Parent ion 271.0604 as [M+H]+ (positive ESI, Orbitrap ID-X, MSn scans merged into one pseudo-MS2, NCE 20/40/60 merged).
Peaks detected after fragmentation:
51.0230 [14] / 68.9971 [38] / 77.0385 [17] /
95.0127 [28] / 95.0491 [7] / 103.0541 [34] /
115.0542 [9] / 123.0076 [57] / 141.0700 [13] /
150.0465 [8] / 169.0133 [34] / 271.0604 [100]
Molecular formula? C15H10O5
Report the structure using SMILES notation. O=c1cc(-c2ccccc2)oc2c(O)c(O)cc(O)c12
Identity: Norwogonin
